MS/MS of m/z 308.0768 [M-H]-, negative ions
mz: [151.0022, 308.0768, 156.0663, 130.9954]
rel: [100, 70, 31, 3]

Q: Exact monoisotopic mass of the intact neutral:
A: 309.0835
Q: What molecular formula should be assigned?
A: C15H16FNO3S
Q: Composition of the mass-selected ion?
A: C15H15FNO3S-
Q: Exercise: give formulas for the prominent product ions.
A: 156.0663 C7H10NO3-, 151.0022 C8H4FS-
Q: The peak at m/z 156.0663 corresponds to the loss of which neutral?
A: C8H5FS
Q: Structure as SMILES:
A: O=C(NC1(CO)CCOCC1)c1cc2cc(F)ccc2s1
Q: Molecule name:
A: 5-fluoro-N-[4-(hydroxymethyl)oxan-4-yl]-1-benzothiophene-2-carboxamide
Q: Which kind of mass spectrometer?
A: Bruker timsTOF Pro 2
Q: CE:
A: 20/40/60 eV combined
Q: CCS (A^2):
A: 170.0
